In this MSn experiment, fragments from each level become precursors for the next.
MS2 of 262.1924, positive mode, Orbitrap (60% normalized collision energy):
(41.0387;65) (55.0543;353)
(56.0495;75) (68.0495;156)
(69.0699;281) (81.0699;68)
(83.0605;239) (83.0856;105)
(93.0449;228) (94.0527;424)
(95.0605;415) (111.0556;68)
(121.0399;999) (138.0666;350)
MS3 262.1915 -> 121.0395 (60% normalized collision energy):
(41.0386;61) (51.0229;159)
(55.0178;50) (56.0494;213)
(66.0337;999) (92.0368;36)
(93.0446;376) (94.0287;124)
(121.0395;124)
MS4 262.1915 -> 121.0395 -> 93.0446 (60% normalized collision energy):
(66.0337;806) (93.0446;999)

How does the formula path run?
C15H24N3O+ -(C9H19N)-> C6H5N2O+ -(CO)-> C5H5N2+
Question: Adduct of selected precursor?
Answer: [M+H]+
Question: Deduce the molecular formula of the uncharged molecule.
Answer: C15H23N3O
Question: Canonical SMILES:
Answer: CCC(NC(=O)Cc1cncnc1)C1CCCCC1
